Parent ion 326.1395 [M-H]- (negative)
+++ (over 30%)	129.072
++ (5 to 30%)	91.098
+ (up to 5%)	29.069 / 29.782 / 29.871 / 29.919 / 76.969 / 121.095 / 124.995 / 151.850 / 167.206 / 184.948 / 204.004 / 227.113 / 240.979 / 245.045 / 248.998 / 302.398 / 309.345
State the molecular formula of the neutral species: C19H21NO4. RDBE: 10. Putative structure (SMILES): CCCN(C(=O)c1cc(C(=O)O)co1)C1CCc2ccccc2C1. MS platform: Bruker timsTOF Pro 2. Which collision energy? 60 eV. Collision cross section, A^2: 208.7.
